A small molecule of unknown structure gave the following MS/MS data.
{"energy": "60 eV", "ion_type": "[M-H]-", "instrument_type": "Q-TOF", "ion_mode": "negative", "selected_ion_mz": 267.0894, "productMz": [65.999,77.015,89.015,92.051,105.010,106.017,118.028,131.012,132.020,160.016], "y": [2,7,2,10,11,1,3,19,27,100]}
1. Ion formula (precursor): C14H11N4O2-
2. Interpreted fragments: 160.016 C7H2N3O2-; 132.020 C6H2N3O-; 118.028 C7H4NO-; 92.051 C6H6N-
3. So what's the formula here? C14H12N4O2
4. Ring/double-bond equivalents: 11
5. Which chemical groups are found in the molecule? amide, pyridine
6. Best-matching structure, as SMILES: Cc1noc2ncc(NC(=O)Cc3cccnc3)cc12
